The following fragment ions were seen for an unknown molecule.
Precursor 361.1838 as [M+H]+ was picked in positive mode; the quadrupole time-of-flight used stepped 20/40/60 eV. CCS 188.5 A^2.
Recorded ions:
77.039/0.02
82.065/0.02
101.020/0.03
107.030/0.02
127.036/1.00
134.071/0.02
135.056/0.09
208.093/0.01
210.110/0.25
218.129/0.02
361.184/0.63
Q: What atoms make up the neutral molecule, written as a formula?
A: C19H22F2N4O
Q: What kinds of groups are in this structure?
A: amide, tertiary amine, benzene ring, piperidine, pyrazole, aryl fluoride
Q: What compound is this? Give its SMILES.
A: [nH]1nc(C(=O)NC2CCN(Cc3ccc(F)c(F)c3)CC2)cc1C1CC1
